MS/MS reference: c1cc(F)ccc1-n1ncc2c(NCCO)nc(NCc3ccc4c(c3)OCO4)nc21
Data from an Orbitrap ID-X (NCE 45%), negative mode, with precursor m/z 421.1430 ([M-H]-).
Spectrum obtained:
strong (>30%): 135.0354 175.0500
medium (5-30%): 65.0138 159.0351 215.0723
weak (<5%): 79.0294 109.0399 134.0350 146.0236 147.0553 201.0568 245.0827 255.0784 257.0939 287.1044 377.1143 [C19H14FN6O2-] 391.1301 [C20H16FN6O2-] 421.1411 [C21H18FN6O3-]
